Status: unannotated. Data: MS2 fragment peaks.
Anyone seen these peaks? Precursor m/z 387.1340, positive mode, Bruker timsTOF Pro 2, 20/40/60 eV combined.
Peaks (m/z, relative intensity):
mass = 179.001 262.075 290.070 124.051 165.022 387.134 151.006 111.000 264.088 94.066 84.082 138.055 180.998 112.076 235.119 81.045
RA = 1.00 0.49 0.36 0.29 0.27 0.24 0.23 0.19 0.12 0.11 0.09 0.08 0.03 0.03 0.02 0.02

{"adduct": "[M+H]+", "fragments": "290.070 C14H13ClN3O2+; 262.075 C13H13ClN3O+; 179.001 C8H4ClN2O+; 165.022 C8H6ClN2+; 124.051 C5H6N3O+", "formula": "C18H19ClN6O2", "rdbe": "12", "smiles": "Cn1cc(NC(=O)N2CCCC(c3nc(-c4ccc(Cl)cc4)no3)C2)cn1"}
